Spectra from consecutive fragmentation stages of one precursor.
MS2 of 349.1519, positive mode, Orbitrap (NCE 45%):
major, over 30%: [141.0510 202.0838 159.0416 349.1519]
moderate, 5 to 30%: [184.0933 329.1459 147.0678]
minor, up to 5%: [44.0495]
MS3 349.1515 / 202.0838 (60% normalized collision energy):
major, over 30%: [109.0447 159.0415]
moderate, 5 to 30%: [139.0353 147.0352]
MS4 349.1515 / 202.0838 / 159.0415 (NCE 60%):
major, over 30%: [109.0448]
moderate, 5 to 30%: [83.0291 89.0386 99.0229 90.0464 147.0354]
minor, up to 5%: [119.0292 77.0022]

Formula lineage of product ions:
C19H20F3N2O+, minus C9H9NO gives C10H11F3N+, minus C2H5N gives C8H6F3+
{"adduct": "[M+H]+", "formula": "C19H19F3N2O", "smiles": "O=c1cccc2n1CC1CC2CN(Cc2cccc(C(F)(F)F)c2)C1"}
